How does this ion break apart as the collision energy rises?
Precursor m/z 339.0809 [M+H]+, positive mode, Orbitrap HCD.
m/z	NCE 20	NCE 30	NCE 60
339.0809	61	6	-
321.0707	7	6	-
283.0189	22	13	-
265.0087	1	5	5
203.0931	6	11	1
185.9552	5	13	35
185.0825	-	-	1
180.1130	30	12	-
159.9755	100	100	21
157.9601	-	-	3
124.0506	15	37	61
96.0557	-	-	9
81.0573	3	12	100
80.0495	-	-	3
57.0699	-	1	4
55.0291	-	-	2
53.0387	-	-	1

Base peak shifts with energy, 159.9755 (C5H7BrN+) first, then 81.0573 (C5H7N+) at the top of the ramp.
FORMULA	C14H19BrN4O
SMILES	CCC(C)n1nc(NC(=O)c2cc(Br)cn2C)cc1C
